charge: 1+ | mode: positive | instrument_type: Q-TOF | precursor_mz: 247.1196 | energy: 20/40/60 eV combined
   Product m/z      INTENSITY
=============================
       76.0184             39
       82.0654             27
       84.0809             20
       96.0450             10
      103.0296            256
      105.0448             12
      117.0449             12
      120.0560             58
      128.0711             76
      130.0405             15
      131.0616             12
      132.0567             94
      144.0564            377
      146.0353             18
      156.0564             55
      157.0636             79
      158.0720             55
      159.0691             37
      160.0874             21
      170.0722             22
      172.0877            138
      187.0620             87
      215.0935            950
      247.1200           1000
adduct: [M+H]+
formula: C12H14N4O2
precursor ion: C12H15N4O2+
name: methyl 3-[(5-cyanopyridin-2-yl)amino]pyrrolidine-1-carboxylate
smiles: C(#N)c1ccc(NC2CCN(C(=O)OC)C2)nc1
